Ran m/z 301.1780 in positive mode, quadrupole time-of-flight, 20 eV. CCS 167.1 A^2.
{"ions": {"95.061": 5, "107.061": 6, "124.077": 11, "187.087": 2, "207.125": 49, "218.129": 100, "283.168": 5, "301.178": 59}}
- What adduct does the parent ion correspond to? [M+H]+
- Neutral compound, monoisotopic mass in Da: 300.1699
- Anyone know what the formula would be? C15H20N6O
- Assign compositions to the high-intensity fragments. 283.168 C15H19N6+, 218.129 C12H16N3O+, 207.125 C10H15N4O+, 124.077 C7H10NO+, 107.061 C6H7N2+, 95.061 C5H7N2+
- Resolved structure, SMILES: Cn1ncnc1CN1CCCC(C(=O)Nc2ccccn2)C1
